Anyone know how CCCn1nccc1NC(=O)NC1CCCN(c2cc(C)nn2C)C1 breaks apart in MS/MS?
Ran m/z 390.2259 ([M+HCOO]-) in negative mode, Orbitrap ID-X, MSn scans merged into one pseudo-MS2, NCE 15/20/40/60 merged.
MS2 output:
65.0144 [3%] [C3HN2-], 82.0406 [83%] [C3H4N3-], 124.0879 [100%] [C6H10N3-], 344.2202 [77%] [C17H26N7O-]
